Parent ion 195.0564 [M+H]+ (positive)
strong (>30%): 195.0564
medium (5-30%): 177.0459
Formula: C9H7FN2O2. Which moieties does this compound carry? carboxylic acid, benzene ring, pyrazole, aryl fluoride. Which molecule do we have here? 6-fluoro-1-methyl-1H-indazole-7-carboxylic acid. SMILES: Cn1ncc2ccc(F)c(C(=O)O)c21. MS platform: Orbitrap ID-X. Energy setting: NCE 20%.
